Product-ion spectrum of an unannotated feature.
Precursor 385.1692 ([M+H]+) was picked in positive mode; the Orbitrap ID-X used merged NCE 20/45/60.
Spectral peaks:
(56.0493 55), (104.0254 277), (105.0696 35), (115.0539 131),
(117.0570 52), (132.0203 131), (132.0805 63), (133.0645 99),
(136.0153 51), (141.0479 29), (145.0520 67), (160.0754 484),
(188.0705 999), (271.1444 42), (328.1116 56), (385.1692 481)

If [M+H]+ is correct, the neutral compound is 385.1692 - 1.0073 = 384.1619 Da.
Accurate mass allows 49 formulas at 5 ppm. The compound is C20H24N4O2S (-0.2 ppm, 11 rings plus double bonds).
Identify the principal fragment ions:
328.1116 C17H18N3O2S+, loss of C3H7N
271.1444 C16H19N2O2+, loss of C4H6N2S
188.0705 C11H10NO2+, loss of C9H15N3S
160.0754 C10H10NO+, loss of C10H15N3OS
145.0520 C9H7NO+, loss of C11H18N3OS
132.0805 C9H10N+, loss of C11H15N3O2S
117.0570 C8H7N+, loss of C12H18N3O2S
56.0493 C3H6N+, loss of C17H19N3O2S
Fragment-to-structure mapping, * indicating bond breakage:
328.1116 *C(=O)c1ccc(C(=O)N2CCN(c3nc(C)cs3)C(C)C2)cc1
271.1444 *CCN(CC(*)C)C(=O)c1ccc(C(=O)NC2CC2)cc1
188.0705 *C(=O)c1ccc(C(=O)NC2CC2)cc1
160.0754 *c1ccc(C(=O)NC2CC2)cc1
Structure: c1cc(C(=O)NC2CC2)ccc1C(=O)N1CCN(c2nc(C)cs2)C(C)C1 (C20H24N4O2S).
No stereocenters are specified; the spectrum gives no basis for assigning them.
